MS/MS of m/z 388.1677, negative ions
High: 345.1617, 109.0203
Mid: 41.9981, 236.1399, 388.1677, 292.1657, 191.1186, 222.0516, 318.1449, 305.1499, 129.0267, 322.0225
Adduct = [M-H]-
Candidate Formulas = C20H30ClF2NS (-1.5 ppm), C17H25F2N3O5 (-3.2 ppm), C13H29F2N5O2S2 (+4.9 ppm); 50 CHNOPSFCl formulas within 5 ppm
Formula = C17H25F2N3O5
Neutral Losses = CHNO (isocyanic acid) to 345.1617
Smiles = CCCC(CCC)C(=O)Nc1ccn(C2OC(CO)C(O)C2(F)F)c(=O)n1
Instrument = Orbitrap ID-X
Collision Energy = stepped or merged NCE 20/30/60
